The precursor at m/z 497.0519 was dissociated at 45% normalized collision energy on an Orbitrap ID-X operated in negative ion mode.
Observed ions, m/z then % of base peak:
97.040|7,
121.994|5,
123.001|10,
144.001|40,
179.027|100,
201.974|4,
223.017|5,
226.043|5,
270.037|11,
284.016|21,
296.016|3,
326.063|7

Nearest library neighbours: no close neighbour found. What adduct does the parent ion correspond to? [M-H]-. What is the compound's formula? C20H20ClFN4O4S2. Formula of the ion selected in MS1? C20H19ClFN4O4S2-. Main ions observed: 284.016 C12H11ClNO3S-, 179.027 C10H8ClO-, 97.040 C4H5N2O-. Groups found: amide, sulfonamide, benzene ring, piperidine, thiophene, aryl fluoride, aryl chloride. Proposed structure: CCc1nc(-c2csc(S(=O)(=O)N3CCCC(C(=O)Nc4ccc(F)c(Cl)c4)C3)c2)no1.
